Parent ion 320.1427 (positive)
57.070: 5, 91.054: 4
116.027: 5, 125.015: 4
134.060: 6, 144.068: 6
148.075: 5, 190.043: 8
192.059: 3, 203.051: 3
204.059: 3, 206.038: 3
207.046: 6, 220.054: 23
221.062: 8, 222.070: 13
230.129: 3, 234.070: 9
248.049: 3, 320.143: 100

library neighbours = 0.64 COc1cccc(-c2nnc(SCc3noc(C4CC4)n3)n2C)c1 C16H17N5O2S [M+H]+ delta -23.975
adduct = [M+H]+
neutral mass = 319.1354
formula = C16H21N3O2S
diagnostic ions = 57.070 = butyl cation
rdbe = 8
smiles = COc1ccccc1-c1nnc(SCC(=O)C(C)(C)C)n1C
instrument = Orbitrap ID-X
collision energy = merged NCE 20/60
